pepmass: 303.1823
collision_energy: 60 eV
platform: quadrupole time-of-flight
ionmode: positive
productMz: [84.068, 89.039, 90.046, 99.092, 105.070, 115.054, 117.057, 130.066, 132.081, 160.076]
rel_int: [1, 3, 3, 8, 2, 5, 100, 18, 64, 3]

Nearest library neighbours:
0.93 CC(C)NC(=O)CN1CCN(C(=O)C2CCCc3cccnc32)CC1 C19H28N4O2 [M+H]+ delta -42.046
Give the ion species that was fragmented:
[M+H]+
Calc. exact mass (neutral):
302.1743
MolecularFormula:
C16H22N4O2
Sum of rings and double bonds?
8
SMILES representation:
NC(=O)CN1CCN(C(=O)C2CCCc3cccnc32)CC1
Library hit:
2-[4-(5,6,7,8-tetrahydroquinoline-8-carbonyl)piperazin-1-yl]acetamide
